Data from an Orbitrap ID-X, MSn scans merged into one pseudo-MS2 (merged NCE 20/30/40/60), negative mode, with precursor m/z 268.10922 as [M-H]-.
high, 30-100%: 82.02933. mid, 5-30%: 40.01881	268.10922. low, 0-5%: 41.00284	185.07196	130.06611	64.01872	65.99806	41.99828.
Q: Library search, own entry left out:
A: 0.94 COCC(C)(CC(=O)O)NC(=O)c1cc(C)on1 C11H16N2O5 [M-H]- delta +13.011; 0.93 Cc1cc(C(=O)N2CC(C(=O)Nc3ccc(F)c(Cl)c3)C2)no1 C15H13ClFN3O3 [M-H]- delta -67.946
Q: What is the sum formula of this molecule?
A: C15H15N3O2
Q: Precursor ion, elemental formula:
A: C15H14N3O2-
Q: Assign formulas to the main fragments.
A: 82.02933 C4H4NO-, 41.00284 C2HO-, 40.01881 C2H2N-
Q: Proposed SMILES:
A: C(=O)(NCc1cc(C)on1)c1cc2cc(C)ccc2[nH]1
